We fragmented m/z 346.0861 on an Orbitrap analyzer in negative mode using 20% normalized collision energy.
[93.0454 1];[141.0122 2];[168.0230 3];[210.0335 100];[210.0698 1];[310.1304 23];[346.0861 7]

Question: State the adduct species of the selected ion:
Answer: [M-H]-
Question: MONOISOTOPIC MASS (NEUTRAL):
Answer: 347.0940
Question: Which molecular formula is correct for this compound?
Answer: C16H17N3O4S
Question: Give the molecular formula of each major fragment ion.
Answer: 210.0335 C8H8N3O2S-; 168.0230 C6H6N3OS-
Question: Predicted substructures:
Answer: amide, methoxy, benzene ring, thiazole
Question: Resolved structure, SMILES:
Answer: COc1ccc2c(c1)OCCN(C(=O)c1csc(NC(C)=O)n1)C2
